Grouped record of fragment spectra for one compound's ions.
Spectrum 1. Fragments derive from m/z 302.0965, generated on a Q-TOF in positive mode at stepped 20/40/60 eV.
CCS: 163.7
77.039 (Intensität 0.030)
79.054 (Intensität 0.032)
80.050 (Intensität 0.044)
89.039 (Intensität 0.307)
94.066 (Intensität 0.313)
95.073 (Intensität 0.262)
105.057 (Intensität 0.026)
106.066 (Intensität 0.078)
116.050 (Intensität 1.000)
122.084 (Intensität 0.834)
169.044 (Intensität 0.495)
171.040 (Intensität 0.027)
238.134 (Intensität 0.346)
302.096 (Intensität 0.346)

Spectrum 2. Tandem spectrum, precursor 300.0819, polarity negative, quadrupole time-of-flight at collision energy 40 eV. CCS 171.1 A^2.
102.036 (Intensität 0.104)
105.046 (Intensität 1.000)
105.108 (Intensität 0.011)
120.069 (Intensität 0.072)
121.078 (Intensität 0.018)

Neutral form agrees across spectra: 301.0892 from 302.0965 as [M+H]+, 301.0892 from 300.0819 as [M-H]-.
{"formula": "C15H15N3O2S", "fragments": "from the [M+H]+ precursor, 169.044 C7H9N2OS+, 122.084 C7H10N2+, 116.050 C8H6N+, 94.066 C6H8N+, 89.039 C7H5+", "smiles": "Cc1cc(C)nc(NS(=O)(=O)Cc2ccc(C#N)cc2)c1"}
